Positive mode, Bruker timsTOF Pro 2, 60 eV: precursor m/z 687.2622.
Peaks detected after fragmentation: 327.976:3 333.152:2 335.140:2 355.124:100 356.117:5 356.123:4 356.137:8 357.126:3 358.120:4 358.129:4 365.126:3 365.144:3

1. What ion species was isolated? [2M+Na]+
2. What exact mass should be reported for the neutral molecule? 332.1359
3. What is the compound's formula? C18H21FN2OS
4. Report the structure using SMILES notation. C1CCCCCC1N(C)C(=O)c1cnc(-c2ccccc2F)s1
5. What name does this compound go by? N-cycloheptyl-2-(2-fluorophenyl)-N-methyl-1,3-thiazole-5-carboxamide
